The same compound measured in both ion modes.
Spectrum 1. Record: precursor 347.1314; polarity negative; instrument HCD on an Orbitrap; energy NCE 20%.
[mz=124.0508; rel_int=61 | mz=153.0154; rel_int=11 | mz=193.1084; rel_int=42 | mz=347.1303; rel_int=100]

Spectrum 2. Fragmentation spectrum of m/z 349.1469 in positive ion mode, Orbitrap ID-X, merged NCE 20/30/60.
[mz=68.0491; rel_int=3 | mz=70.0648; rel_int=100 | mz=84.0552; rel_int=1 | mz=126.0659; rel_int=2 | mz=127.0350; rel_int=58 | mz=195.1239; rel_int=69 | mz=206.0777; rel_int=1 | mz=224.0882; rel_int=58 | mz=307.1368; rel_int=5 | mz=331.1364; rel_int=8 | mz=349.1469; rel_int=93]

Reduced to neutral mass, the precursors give 348.1387 from 347.1314 as [M-H]-; 348.1396 from 349.1469 as [M+H]+.
Q: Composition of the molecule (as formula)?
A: C17H18F2N4O2
Q: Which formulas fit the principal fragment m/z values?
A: from the [M-H]- precursor, 193.1084 C9H13N4O-; 153.0154 C8H3F2O-; 124.0508 C5H6N3O-
Q: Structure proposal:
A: CC(=O)Nc1cnn(C2CCN(C(=O)Cc3ccc(F)cc3F)C2)c1
